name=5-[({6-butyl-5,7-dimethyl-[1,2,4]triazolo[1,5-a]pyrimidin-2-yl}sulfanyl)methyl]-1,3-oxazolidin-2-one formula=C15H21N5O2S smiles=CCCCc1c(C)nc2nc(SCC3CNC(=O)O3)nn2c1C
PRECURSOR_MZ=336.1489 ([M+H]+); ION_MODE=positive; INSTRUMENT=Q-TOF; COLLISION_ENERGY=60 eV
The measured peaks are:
peak_mz = np.array([120.058, 136.088, 161.083, 162.090, 164.131, 194.063, 205.145, 237.117])
RelativeIntensity = np.array([10, 19, 100, 27, 11, 13, 23, 17])
CCS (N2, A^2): 177.8
